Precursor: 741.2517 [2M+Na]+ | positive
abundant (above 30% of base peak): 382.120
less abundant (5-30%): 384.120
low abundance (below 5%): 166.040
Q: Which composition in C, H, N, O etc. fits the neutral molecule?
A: C18H21N3O3S
Q: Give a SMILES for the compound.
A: COc1ccc2c(c1)C1(CCO2)CC1C(=O)NC(C)c1nnc(C)s1
Q: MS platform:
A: Bruker timsTOF Pro 2
Q: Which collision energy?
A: 40 eV
Q: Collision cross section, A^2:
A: 265.9
